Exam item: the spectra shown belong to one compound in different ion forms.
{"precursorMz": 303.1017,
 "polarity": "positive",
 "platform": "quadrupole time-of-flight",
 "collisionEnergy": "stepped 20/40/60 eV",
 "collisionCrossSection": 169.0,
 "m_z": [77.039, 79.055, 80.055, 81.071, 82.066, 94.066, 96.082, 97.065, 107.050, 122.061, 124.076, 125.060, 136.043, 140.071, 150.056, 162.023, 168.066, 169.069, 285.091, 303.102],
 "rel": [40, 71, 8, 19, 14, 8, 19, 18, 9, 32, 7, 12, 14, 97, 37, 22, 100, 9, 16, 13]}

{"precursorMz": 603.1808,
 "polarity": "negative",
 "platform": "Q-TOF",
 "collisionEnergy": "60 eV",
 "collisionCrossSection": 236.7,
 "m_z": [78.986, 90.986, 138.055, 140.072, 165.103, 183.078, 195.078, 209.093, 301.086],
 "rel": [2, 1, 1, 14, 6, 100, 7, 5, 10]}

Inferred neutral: 302.0944 from 303.1017 as [M+H]+, 302.0940 from 603.1808 as [2M-H]-
Formula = C12H18N2O5S
Fragments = from the [M+H]+ precursor, 168.066 C8H10NO3+, 150.056 C8H8NO2+, 140.071 C7H10NO2+, 79.055 C6H7+, 77.039 C6H5+
Smiles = O=C(O)C1C2CCN(C(=O)N3CCS(=O)(=O)CC3)CC21
